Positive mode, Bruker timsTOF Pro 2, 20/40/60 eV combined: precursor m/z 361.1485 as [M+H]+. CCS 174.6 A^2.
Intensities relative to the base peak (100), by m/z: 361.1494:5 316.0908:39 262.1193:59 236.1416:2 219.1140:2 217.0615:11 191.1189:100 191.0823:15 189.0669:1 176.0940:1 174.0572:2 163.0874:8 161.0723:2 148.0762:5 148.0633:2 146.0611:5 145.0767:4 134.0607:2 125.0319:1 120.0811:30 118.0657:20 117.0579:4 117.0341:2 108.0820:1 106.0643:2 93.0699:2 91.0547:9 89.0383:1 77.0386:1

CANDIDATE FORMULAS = C15H19F3N4O3 (+0.8 ppm), C12H20F4N4O4 (-2.3 ppm), C19H22FN2O2P (+2.6 ppm), C10H17F5N8O (-9.2 ppm); 85 CHNOPSFCl formulas within 10 ppm
FORMULA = C15H19F3N4O3
FRAGMENTS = 316.0908 C13H13F3N3O3+, 262.1193 C13H16N3O3+, 120.0811 C8H10N+
SMILES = CCNC(=O)c1ccc(C)c(NCC(=O)NC(=O)NCC(F)(F)F)c1
